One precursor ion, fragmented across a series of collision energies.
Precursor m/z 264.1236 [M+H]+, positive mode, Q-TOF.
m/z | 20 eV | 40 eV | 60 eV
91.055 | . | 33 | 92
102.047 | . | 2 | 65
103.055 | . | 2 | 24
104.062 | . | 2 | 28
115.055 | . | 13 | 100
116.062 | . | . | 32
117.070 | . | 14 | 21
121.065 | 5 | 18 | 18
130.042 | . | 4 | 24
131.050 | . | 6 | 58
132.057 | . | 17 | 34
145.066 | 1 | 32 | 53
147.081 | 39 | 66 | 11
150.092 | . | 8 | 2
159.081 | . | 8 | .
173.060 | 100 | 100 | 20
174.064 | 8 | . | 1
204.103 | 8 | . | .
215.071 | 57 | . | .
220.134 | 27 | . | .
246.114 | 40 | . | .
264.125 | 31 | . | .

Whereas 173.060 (C11H9O2+) is the most intense fragment under gentle conditions, 115.055 (C9H7+) prevails under harsh ones.
1. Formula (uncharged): C14H17NO4
2. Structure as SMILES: COc1ccc(C2C(C(=O)O)CCC(=O)N2C)cc1
